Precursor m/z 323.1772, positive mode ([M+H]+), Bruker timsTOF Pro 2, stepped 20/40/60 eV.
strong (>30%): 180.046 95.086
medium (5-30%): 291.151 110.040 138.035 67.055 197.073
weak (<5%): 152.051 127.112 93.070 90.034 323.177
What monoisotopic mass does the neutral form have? 322.1693. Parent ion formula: C17H24FN2O3+. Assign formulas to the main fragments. 291.151 C16H20FN2O2+; 180.046 C9H7FNO2+; 95.086 C7H11+. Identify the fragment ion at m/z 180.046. C9H7FNO2+. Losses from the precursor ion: CH4O (methanol) to 291.151. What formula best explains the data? C17H23FN2O3. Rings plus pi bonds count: 7. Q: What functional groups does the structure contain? amide; methoxy; benzene ring; aryl fluoride. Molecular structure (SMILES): COC1(C)CC(NC(=O)c2ccc(F)c(NC(C)=O)c2)C1(C)C.
